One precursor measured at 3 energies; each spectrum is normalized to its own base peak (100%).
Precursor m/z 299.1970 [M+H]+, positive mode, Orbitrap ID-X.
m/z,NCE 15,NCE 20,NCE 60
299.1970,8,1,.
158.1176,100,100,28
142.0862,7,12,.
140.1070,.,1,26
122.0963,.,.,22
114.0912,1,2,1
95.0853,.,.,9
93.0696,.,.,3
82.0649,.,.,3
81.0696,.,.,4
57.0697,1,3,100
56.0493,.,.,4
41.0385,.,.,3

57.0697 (C4H9+) becomes the base peak at high energy, while 158.1176 (C8H16NO2+) holds that role at low energy.
1. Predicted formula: C15H26N2O4
2. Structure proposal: CC(C)(C)C(=O)NCC(=O)N1CCC(CCC(=O)O)CC1
